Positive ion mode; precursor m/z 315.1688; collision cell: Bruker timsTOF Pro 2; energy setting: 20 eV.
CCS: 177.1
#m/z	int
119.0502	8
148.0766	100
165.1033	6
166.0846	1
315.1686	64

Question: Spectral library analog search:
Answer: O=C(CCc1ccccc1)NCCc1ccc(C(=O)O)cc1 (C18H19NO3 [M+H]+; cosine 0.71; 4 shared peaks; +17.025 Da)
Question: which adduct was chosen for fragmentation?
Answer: [M+H]+
Question: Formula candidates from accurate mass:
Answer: C11H27FN4OS2 (+1.6 ppm), C15H26ClF3O (-2.9 ppm), C16H21F3N2O (+2.9 ppm), C16H24F2N2S (-4.1 ppm), C15H23FN2O4 (-8.5 ppm); 32 CHNOPSFCl formulas within 10 ppm
Question: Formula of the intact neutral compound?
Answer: C16H21F3N2O
Question: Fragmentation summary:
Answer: 165.1033 C9H13N2O+, 148.0766 C9H10NO+, 119.0502 C8H7O+
Question: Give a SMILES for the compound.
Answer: CNC(=O)c1cccc(CNC2CCCC(C(F)(F)F)C2)c1
